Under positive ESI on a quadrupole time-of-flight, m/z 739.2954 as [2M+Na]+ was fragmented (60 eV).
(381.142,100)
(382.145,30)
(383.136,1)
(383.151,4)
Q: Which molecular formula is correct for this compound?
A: C19H22N2O5
Q: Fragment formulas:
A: 381.142 C19H22N2NaO5+
Q: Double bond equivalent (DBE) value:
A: 10
